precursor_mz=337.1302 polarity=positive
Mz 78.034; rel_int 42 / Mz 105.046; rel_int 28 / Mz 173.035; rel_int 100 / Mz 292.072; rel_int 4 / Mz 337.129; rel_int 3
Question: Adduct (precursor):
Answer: [M+H]+
Question: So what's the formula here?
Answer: C18H16N4O3
Question: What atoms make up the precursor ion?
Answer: C18H17N4O3+
Question: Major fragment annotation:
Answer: 292.072 C16H10N3O3+; 173.035 C9H5N2O2+
Question: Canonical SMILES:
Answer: c1c(NC(=O)c2cnc3ccccn3c2=O)cccc1C(=O)N(C)C
Question: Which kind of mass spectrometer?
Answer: Bruker timsTOF Pro 2
Question: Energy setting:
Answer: 20/40/60 eV combined
Question: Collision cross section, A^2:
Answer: 182.7
